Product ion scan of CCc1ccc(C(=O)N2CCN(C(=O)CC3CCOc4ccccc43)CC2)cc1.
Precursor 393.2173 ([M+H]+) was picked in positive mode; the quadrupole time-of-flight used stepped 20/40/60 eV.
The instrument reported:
{"mz": [77.039, 79.055, 103.055, 105.070, 133.066, 219.150, 393.218],
 "intensity": [28, 37, 38, 170, 1000, 153, 196]}
